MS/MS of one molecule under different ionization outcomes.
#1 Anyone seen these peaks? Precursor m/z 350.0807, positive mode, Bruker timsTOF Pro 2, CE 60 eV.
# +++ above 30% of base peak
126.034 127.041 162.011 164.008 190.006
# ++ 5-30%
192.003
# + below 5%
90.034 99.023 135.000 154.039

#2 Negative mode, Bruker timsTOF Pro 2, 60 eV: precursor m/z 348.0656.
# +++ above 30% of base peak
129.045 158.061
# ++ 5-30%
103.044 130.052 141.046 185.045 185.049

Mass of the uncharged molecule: 349.0734 from 350.0807 as [M+H]+, 349.0729 from 348.0656 as [M-H]-.
FORMULA: C18H12ClN5O
FRAGMENTS: from the [M-H]- precursor, 185.045 C9H5N4O-; 158.061 C10H8NO-; 141.046 C9H5N2-; 129.045 C8H5N2-; 103.044 C7H5N-
SMILES: O=C(Nc1ccc(-c2nnc[nH]2)cc1)c1ccc(Cl)c2cccnc12
